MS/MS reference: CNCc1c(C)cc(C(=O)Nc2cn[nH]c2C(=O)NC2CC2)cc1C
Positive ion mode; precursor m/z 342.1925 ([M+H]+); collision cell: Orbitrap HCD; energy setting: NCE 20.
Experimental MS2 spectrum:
# big peaks (>30%)
145.0646, 176.1069, 311.1504
# mid-size peaks (5-30%)
147.0802, 149.1326, 254.0924
# small peaks (<5%)
162.1274, 256.1073, 293.1399
